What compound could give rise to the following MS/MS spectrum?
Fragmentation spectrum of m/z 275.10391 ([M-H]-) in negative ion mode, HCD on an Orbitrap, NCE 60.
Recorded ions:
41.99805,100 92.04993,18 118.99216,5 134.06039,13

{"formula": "C14H16N2O4", "smiles": "c1cc(C(=O)NCC2(C(=O)O)CC2)ccc1NC(C)=O"}
